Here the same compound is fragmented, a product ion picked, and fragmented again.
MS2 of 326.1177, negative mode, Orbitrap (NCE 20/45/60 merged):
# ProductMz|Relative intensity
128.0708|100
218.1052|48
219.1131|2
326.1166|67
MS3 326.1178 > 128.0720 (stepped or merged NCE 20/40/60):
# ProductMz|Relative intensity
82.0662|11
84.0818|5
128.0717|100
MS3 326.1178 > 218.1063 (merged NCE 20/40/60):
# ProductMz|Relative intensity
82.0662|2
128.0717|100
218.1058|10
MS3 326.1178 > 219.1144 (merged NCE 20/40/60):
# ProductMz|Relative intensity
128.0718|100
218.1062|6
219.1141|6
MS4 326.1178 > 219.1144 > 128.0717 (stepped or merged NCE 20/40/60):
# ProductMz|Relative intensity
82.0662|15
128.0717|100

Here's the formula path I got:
C14H20N3O4S- -(C8H10N2O2S)-> C6H10NO2-
C14H20N3O4S- -(C2H6NO2S)-> C12H14N2O2-
C14H20N3O4S- -(C2H5NO2S)-> C12H15N2O2- -(C6H5N)-> C6H10NO2-
Precursor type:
[M-H]-
Give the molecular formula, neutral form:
C14H21N3O4S
Identify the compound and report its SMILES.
CN(C)S(=O)(=O)Nc1cccc(OC(=O)N2CCCCC2)c1
